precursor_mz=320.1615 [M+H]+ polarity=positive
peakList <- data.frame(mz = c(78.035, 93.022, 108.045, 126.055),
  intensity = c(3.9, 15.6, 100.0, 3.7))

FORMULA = C16H21N3O4
FRAGMENTS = 126.055 C6H8NO2+; 108.045 C6H6NO+; 93.022 C5H3NO+; 78.035 C5H4N+
RDBE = 8
GROUPS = amide, methoxy, pyridine, pyrrolidine
SMILES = CNC(=O)C12CCOCC1CN(C(=O)c1cc(OC)ccn1)C2
INSTRUMENT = Bruker timsTOF Pro 2
COLLISION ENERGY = 60 eV
CCS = 173.8
